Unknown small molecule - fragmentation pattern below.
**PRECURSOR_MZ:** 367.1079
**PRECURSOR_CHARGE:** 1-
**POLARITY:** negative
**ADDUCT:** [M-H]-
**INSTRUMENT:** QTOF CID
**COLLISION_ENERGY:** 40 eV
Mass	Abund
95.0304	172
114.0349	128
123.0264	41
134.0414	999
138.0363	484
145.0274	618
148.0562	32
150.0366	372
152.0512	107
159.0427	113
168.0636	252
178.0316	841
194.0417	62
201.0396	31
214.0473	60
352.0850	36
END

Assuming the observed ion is [M-H]-, M is 367.1079 + 1.0073 = 368.1152 Da.
10 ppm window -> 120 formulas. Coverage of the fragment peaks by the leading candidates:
C15H20N4O5S -0.7 ppm, 100%
C18H16F4N2O2 +1.0 ppm, 100%
C13H14F2N8O3 -1.4 ppm, 100%
Same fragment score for C18H16F4N2O2 and C15H20N4O5S; reported formula C18H16F4N2O2 (error +1.0 ppm, RDBE 10).
MS2 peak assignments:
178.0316 C9H5FNO2-, loss of C9H10F3N
168.0636 C9H8F2N-, loss of C9H7F2NO2
159.0427 C8H6F3-, loss of C10H9FN2O2
150.0366 C8H5FNO-, loss of C10H10F3NO
145.0274 C7H4F3-, loss of C11H11FN2O2
138.0363 C7H5FNO-, loss of C11H10F3NO
134.0414 C8H5FN-, loss of C10H10F3NO2
114.0349 C8H4N-, loss of C10H11F4NO2
95.0304 C6H4F-, loss of C12H11F3N2O2
Substructure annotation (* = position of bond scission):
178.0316 *C(=O)CNC(=O)c1ccc(F)cc1
159.0427 *Cc1ccc(C(F)(F)F)cc1
150.0366 *CNC(=O)c1ccc(F)cc1
145.0274 *c1ccc(C(F)(F)F)cc1
Pretty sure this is Fc1ccc(C(=O)NCC(=O)N(C)Cc2ccc(C(F)(F)F)cc2)cc1 - formula checks out as C18H16F4N2O2.
